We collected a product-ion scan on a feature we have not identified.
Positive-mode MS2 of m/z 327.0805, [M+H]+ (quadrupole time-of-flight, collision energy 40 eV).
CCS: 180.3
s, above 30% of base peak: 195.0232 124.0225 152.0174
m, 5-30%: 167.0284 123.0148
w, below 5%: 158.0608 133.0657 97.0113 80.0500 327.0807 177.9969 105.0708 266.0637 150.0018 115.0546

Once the [M+H]+ adduct is accounted for, M = 327.0805 - 1.0073 = 326.0732 Da.
Accurate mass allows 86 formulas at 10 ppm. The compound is C17H14N2O3S (+2.2 ppm, 12 rings plus double bonds).
My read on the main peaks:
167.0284 C7H7N2OS+, loss of C10H8O2
158.0608 C10H8NO+, loss of C7H7NO2S
152.0174 C7H6NOS+, loss of C10H9NO2
133.0657 C9H9O+, loss of C8H6N2O2S
124.0225 C6H6NS+, loss of C11H9NO3
123.0148 C6H5NS+, loss of C11H10NO3
Proposed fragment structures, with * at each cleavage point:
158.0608 *C(=O)NC1c2ccccc2CC1*
152.0174 *c1cnc(-c2ccco2)s1
133.0657 *C1c2ccccc2CC1O
Assigned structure O=C(NC1c2ccccc2CC1O)c1cnc(-c2ccco2)s1; molecular formula C17H14N2O3S.
